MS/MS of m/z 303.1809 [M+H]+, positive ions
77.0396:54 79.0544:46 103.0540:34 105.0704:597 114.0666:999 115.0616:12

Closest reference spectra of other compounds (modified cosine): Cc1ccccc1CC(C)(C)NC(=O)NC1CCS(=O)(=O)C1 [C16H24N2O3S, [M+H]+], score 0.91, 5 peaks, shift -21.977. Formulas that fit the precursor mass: C11H22F4N4O (+2.1 ppm), C16H22N4O2 (-2.2 ppm), C9H19FN10O (+2.9 ppm), C11H25F3N4S (-5.2 ppm), C15H27ClN2O2 (-8.2 ppm); 18 CHNOPSFCl formulas within 10 ppm. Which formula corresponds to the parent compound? C16H22N4O2. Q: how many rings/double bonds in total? 8. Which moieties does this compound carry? urea, benzene ring. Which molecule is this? 3-[(5-methyl-1,2,4-oxadiazol-3-yl)methyl]-1-[1-(4-methylphenyl)butan-2-yl]urea. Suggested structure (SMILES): CCC(Cc1ccc(C)cc1)NC(=O)NCc1noc(C)n1. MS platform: Bruker timsTOF Pro 2. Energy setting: 20/40/60 eV combined. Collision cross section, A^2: 252.8.
